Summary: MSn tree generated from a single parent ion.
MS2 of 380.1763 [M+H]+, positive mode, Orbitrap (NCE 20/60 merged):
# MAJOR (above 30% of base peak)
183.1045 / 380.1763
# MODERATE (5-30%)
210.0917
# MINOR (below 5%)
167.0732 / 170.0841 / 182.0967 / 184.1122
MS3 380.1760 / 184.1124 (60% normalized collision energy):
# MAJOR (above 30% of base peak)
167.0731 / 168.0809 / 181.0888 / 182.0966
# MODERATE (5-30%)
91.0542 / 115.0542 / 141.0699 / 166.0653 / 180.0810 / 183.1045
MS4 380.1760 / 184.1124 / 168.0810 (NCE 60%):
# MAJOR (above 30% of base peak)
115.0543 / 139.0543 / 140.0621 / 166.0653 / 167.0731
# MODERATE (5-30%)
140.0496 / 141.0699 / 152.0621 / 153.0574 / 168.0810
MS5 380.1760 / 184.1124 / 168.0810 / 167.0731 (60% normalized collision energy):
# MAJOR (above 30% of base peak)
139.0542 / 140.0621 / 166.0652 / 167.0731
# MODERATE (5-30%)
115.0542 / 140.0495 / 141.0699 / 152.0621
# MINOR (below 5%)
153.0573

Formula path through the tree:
C25H22N3O+, minus C12H8N2O gives C13H14N+, minus CH4 gives C12H10N+, minus H gives C12H9N+
1. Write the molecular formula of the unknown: C25H21N3O
2. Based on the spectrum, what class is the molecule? Organoheterocyclic compounds > Pyridines and derivatives > Phenylpyridines
3. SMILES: Cc1cc(-c2ccc(CC(=O)Nc3ccc(-c4cccnc4)cc3)cc2)ccn1
4. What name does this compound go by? Wnt-C59
